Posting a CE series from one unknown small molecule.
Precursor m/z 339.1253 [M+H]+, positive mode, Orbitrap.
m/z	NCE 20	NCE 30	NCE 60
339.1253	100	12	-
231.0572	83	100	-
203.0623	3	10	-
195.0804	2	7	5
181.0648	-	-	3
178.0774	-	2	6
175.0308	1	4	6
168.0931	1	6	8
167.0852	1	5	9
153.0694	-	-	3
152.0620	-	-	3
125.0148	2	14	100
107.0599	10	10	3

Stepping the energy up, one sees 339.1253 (C20H20ClN2O+) lose its lead to 125.0148 (C7H6Cl+).
For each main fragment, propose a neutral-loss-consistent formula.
231.0572 C14H12ClO+; 125.0148 C7H6Cl+
Suggest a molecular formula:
C20H19ClN2O
What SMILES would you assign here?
Clc1ccc(COc2cccc(CNCc3ccccn3)c2)cc1
